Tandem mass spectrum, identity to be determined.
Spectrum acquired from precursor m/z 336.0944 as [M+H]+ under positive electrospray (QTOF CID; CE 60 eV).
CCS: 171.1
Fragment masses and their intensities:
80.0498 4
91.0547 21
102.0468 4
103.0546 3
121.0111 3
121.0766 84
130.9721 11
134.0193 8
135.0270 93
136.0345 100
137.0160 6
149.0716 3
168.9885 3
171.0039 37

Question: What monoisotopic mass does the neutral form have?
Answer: 335.0859
Question: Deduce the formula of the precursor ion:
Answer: C16H19ClN3OS+
Question: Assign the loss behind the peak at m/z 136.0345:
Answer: C8H11ClN3O
Question: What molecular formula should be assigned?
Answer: C16H18ClN3OS
Question: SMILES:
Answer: Cc1nccc(CCC(=O)NC2CCCc3sc(Cl)cc32)n1
